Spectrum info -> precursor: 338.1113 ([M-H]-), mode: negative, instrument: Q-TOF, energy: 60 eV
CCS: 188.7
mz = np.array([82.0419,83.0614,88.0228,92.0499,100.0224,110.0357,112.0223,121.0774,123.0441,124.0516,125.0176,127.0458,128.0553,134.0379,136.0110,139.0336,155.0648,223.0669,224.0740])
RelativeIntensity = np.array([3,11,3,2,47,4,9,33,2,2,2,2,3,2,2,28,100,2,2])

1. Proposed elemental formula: C14H21N5OS2
2. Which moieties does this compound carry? urea, thiazole
3. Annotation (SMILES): CCCCc1nnc(NC(=O)N(C)Cc2cnc(CC)s2)s1
